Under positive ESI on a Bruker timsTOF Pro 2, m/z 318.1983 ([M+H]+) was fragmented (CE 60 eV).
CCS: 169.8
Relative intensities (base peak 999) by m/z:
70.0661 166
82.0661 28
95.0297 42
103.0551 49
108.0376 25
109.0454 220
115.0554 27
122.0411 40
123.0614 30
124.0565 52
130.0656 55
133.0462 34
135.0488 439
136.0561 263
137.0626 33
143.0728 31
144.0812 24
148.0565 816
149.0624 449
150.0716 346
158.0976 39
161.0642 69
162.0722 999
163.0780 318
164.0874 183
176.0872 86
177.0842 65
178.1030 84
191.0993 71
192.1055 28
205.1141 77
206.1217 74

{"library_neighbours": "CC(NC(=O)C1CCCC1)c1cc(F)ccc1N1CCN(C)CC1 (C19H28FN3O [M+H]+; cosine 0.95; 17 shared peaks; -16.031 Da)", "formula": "C18H24FN3O", "fragments": "162.0722 C10H9FN+; 150.0716 C9H9FN+; 149.0624 C9H8FN+; 148.0565 C9H7FN+; 135.0488 C8H6FN+", "smiles": "CC(NCc1ccco1)c1cc(F)ccc1N1CCN(C)CC1"}
